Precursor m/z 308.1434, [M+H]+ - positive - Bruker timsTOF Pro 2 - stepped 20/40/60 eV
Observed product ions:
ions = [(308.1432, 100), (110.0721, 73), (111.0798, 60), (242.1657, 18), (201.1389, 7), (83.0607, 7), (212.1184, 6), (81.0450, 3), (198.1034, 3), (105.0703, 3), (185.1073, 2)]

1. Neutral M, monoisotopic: 307.1354
2. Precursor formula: C15H22N3O2S+
3. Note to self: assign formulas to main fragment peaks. 110.0721 C5H8N3+; 83.0607 C4H7N2+; 81.0450 C4H5N2+
4. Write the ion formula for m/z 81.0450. C4H5N2+
5. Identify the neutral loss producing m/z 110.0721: C10H14O2S
6. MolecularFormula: C15H21N3O2S
7. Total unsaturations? 7
8. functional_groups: aniline nitrogen; sulfonamide; benzene ring; pyrazole
9. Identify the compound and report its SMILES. CCc1ccc(S(=O)(=O)Nc2cc(C)n(C)n2)cc1CC
